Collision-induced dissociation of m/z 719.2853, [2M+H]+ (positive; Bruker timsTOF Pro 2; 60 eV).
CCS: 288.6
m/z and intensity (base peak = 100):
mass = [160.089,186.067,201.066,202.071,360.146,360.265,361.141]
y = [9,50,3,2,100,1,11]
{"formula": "C20H17N5O2", "smiles": "Cc1c(C(=O)Nc2ccc3nc(C4CC4)oc3c2)cnn1-c1ccccn1"}
